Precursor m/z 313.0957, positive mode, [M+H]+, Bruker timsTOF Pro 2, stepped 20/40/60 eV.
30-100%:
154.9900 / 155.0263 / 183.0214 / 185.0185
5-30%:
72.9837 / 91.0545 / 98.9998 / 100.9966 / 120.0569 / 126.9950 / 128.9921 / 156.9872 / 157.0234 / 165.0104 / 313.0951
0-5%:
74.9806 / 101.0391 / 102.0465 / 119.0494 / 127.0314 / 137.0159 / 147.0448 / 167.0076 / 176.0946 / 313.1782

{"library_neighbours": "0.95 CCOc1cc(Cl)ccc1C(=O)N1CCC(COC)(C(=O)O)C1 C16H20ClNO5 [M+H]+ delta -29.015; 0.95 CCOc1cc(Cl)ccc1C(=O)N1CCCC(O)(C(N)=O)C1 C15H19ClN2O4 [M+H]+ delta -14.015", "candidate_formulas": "C14H17ClN2O4 (+2.4 ppm), C20H12N2O2 (-4.7 ppm), C9H17FN4O5S (-6.2 ppm), C15H18ClFN2S (+6.7 ppm); 57 CHNOPSFCl formulas within 10 ppm", "formula": "C14H17ClN2O4", "fragments": "183.0214 C9H8ClO2+, 155.0263 C8H8ClO+, 154.9900 C7H4ClO2+", "smiles": "CCOc1cc(Cl)ccc1C(=O)N1CCC(O)(C(N)=O)C1"}
